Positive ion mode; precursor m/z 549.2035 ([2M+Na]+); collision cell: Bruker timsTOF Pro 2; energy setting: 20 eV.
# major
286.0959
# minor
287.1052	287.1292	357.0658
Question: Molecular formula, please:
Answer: C13H14FN3O2
Question: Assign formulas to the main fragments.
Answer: 286.0959 C13H14FN3NaO2+
